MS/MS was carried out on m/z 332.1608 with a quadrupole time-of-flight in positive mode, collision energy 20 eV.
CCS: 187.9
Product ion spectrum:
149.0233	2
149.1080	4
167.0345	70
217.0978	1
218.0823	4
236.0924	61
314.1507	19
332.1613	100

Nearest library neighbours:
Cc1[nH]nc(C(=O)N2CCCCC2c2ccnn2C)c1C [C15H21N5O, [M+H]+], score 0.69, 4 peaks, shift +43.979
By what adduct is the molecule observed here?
[M+H]+
Which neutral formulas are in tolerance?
C17H21N3O4 (+1.0 ppm), C10H21N9O2S (-1.1 ppm), C13H28F2NO2PS (-3.4 ppm), C10H26N3O7P (+8.1 ppm); 45 CHNOPSFCl formulas within 10 ppm
Suggest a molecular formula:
C17H21N3O4
Structural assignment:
CCc1oc(C(=O)N2CCCC2c2cnn(C)c2C)cc1C(=O)O
Name:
5-[2-(1,5-dimethyl-1H-pyrazol-4-yl)pyrrolidine-1-carbonyl]-2-ethylfuran-3-carboxylic acid
